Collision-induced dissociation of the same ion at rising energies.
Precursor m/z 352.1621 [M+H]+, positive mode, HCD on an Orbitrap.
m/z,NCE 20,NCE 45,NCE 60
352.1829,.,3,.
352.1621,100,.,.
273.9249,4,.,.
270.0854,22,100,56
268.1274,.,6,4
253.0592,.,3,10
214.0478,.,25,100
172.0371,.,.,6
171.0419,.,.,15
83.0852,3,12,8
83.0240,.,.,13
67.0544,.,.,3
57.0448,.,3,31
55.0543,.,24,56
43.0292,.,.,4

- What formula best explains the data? C18H20F3N3O
- Structure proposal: COc1cc(-c2ccc(C(F)(F)F)cc2)nc(NC2CCCCC2)n1
